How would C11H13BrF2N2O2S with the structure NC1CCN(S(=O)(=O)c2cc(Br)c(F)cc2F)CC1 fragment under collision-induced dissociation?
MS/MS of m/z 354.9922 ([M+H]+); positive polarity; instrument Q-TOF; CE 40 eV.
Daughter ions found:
83.0738:29 178.9310:46 190.9306:540 206.9257:320 218.9371:77 254.8926:999 283.9196:84 337.9669:164
Ion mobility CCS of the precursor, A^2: 169.9
